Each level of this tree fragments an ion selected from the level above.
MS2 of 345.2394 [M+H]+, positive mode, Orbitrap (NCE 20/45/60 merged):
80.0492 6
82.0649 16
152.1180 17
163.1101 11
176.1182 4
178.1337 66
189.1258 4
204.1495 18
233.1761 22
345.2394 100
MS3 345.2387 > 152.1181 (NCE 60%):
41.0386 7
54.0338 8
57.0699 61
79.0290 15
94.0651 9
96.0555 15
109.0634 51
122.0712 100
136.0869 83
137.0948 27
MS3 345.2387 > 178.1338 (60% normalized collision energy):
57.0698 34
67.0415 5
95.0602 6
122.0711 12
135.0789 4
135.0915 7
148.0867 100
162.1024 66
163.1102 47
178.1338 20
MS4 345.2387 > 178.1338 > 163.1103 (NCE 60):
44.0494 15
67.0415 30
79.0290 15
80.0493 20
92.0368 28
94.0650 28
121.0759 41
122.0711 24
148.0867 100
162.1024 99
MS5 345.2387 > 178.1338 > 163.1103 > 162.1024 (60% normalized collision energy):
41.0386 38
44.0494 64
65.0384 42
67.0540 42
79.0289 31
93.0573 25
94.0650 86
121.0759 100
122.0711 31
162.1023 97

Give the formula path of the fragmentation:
C18H29N6O+ -(C10H15N3O)-> C8H14N3+
C18H29N6O+ -(C8H13N3O)-> C10H16N3+ -(CH3)-> C9H13N3+ -(H)-> C9H12N3+
- Based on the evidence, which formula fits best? C18H28N6O
- What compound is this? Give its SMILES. CC(C)c1noc(CN2CCN(c3ccc(C(C)(C)C)nn3)CC2)n1
